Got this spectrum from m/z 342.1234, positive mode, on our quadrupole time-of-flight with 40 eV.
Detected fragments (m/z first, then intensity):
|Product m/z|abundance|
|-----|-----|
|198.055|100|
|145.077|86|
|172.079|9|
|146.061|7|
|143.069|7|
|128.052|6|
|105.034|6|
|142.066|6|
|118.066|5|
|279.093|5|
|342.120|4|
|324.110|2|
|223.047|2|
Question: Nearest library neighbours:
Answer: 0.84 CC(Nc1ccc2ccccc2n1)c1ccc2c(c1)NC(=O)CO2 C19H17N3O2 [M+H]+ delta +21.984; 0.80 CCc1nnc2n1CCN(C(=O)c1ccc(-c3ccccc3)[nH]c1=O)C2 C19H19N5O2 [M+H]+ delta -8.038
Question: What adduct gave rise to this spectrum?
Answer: [M+H]+
Question: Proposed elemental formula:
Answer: C21H15N3O2
Question: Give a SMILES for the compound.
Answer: O=C(Nc1cnc2ccccc2c1)c1ccc(-c2ccccc2)[nH]c1=O
